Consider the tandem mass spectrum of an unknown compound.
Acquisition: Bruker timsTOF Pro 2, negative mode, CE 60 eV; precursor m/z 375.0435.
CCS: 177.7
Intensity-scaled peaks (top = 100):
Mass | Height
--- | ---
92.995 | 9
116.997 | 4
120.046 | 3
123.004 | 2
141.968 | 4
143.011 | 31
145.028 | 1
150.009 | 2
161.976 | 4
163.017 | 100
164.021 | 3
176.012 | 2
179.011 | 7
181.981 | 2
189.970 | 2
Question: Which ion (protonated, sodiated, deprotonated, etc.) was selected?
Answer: [M-H]-
Question: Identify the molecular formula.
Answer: C15H12F4N2O3S
Question: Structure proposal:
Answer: NC(=O)c1ccc(CNS(=O)(=O)c2ccc(F)c(C(F)(F)F)c2)cc1
